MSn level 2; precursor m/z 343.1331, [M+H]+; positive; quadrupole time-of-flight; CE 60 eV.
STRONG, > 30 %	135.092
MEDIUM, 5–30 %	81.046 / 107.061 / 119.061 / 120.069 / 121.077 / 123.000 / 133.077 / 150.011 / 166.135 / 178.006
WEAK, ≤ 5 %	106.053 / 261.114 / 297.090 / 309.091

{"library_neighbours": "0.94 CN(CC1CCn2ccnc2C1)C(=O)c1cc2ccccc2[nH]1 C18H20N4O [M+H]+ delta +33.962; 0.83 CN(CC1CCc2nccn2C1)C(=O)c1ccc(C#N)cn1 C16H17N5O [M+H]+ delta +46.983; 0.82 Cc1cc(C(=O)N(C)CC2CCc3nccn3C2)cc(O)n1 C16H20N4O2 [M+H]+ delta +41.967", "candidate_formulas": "C15H19F5O3 (+1.1 ppm), C21H20F2S (+1.3 ppm), C18H19ClN4O (+3.2 ppm), C18H27ClS2 (+4.5 ppm), C17H23ClO5 (+7.1 ppm); 74 CHNOPSFCl formulas within 10 ppm", "formula": "C18H19ClN4O", "smiles": "c1cnc2n1CCC(CN(C)C(=O)c1cc3ccc(Cl)cc3[nH]1)C2", "name": "6-chloro-N-({5H,6H,7H,8H-imidazo[1,2-a]pyridin-7-yl}methyl)-N-methyl-1H-indole-2-carboxamide"}
